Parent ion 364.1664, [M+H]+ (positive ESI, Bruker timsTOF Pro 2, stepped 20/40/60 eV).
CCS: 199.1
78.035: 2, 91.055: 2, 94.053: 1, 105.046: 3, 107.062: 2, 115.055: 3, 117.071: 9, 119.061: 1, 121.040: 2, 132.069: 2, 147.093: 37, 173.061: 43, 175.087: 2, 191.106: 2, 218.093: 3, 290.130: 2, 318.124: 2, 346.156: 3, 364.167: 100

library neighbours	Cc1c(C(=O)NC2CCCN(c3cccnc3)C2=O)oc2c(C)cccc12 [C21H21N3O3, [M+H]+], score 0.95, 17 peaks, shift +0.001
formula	C21H21N3O3
fragments	218.093 C11H12N3O2+; 173.061 C11H9O2+; 147.093 C9H11N2+; 117.071 C9H9+; 115.055 C9H7+
name	5,6-dimethyl-N-[2-oxo-1-(pyridin-3-yl)piperidin-3-yl]-1-benzofuran-2-carboxamide
smiles	Cc1cc2cc(C(=O)NC3CCCN(c4cccnc4)C3=O)oc2cc1C
